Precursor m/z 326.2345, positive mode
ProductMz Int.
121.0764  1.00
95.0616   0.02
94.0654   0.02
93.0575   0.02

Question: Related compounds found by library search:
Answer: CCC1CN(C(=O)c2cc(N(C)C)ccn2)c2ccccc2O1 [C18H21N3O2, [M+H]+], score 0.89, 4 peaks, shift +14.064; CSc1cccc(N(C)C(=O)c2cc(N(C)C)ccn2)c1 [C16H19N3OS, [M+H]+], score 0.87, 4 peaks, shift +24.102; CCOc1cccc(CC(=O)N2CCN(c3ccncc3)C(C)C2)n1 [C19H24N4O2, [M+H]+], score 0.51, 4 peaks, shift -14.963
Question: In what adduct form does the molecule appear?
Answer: [M+H]+
Question: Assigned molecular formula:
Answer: C19H27N5
Question: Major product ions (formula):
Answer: 121.0764 C7H9N2+
Question: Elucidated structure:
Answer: Cc1cc(NCC2CCCN(C3CC3)C2c2ccnn2C)ccn1
Question: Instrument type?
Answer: Bruker timsTOF Pro 2
Question: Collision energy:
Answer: 40 eV
Question: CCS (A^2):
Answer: 179.8
